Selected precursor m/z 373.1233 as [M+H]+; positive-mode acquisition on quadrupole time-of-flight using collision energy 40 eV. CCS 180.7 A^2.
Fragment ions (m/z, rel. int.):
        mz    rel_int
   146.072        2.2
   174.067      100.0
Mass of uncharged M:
372.1153
Which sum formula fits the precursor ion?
C19H19ClFN4O+
Can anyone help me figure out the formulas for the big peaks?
174.067 C9H8N3O+
m/z 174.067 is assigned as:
C9H8N3O+
Identify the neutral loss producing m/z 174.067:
C10H11ClFN
Q: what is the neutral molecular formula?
C19H18ClFN4O
RDBE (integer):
12
Functional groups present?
amide; benzene ring; pyrazole; pyrimidine; aryl fluoride; aryl chloride
Output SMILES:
Cc1cc(C)n2ncc(C(=O)N(Cc3c(F)cccc3Cl)C3CC3)c2n1
